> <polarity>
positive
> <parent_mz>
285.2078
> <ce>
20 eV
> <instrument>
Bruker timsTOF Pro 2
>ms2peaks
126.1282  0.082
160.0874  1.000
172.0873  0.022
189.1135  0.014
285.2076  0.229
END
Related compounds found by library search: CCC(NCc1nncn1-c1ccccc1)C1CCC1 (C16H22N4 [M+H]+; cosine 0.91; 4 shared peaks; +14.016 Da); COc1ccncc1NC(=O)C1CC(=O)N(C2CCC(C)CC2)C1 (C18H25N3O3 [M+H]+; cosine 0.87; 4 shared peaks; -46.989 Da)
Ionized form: [M+H]+
Formulas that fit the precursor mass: C17H24N4 (+1.5 ppm), C14H25FN4O (-2.5 ppm), C7H22F2N10 (+2.9 ppm), C11H26F2N4O2 (-6.5 ppm); 6 CHNOPSFCl formulas within 10 ppm
What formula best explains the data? C17H24N4
Give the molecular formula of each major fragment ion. 160.0874 C9H10N3+, 126.1282 C8H16N+
Annotation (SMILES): Cn1c(CNC2CCCC2(C)C)nnc1-c1ccccc1
